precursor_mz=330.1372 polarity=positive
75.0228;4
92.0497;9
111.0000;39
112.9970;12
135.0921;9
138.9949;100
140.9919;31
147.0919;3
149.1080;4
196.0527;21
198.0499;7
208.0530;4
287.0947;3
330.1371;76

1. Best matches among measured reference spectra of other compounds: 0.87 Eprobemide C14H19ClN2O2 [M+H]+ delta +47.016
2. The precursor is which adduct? [M+H]+
3. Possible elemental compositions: C18H20ClN3O (+1.3 ppm), C13H25F2NO2S2 (+1.4 ppm), C13H22F3NO3S (+8.1 ppm); 44 CHNOPSFCl formulas within 10 ppm
4. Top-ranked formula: C18H20ClN3O
5. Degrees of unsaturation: 10
6. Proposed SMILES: O=C(c1ccc(Cl)cc1)N1CCCN(Cc2ccccn2)CC1
7. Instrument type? Bruker timsTOF Pro 2
8. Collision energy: stepped 20/40/60 eV
9. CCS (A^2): 176.5
